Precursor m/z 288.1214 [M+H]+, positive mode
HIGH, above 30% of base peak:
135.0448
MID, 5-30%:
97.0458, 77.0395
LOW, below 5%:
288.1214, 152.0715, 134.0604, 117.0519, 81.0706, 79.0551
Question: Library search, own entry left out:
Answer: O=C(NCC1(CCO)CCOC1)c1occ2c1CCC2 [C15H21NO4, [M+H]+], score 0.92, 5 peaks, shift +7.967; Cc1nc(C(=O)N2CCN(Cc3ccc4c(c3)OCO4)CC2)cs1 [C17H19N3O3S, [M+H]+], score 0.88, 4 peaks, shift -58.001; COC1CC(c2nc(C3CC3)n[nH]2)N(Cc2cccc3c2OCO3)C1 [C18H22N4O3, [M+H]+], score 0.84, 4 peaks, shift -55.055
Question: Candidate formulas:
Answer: C7H16F3N7S (+0.4 ppm), C10H22ClNO6 (+1.9 ppm), C14H16F3NO2 (+2.8 ppm), C17H15F2NO (+6.8 ppm), C9H14F5N5 (-9.8 ppm); 32 CHNOPSFCl formulas within 10 ppm
Question: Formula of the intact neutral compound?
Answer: C14H16F3NO2
Question: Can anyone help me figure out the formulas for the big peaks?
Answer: 135.0448 C8H7O2+
Question: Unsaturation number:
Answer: 6
Question: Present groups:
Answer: amide, furan, trifluoromethyl
Question: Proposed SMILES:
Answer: O=C(NCC1(C(F)(F)F)CCC1)c1occ2c1CCC2
Question: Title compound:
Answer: N-{[1-(trifluoromethyl)cyclobutyl]methyl}-4H,5H,6H-cyclopenta[c]furan-1-carboxamide
Question: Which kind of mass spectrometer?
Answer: Bruker timsTOF Pro 2
Question: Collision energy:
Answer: 40 eV
Question: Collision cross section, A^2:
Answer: 160.1
